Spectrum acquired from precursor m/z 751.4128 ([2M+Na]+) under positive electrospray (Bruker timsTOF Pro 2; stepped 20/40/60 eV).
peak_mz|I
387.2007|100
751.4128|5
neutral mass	364.2111
formula	C18H28N4O4
fragments	387.2007 C18H28N4NaO4+
